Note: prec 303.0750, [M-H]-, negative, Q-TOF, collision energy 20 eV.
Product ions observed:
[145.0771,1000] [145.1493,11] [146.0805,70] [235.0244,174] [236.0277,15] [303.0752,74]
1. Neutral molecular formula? C14H16N4S2
2. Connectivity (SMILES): Cc1cccc(Nc2nnc(SCCCC#N)s2)c1C
